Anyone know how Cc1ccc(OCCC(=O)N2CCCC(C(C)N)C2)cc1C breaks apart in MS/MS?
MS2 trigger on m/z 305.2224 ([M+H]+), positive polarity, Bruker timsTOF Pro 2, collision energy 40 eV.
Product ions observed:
Moderate [5-30%]: [183.150 / 166.123 / 123.081 / 107.086 / 105.070]
Intense [30-100%]: [177.092 / 135.081 / 112.113]
